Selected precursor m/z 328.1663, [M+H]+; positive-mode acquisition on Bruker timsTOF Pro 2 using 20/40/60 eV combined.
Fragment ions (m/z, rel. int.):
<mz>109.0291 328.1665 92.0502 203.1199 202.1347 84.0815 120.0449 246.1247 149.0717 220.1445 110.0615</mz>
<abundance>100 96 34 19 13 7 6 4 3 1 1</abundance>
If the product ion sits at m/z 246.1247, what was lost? C5H6O
Determine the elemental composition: C18H21N3O3
Rings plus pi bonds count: 10
What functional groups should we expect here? amide, pyridine, piperidine, furan
Which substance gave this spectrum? 2-methyl-N-[1-(6-methylpyridine-2-carbonyl)piperidin-4-yl]furan-3-carboxamide
Please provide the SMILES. Cc1cccc(C(=O)N2CCC(NC(=O)c3ccoc3C)CC2)n1
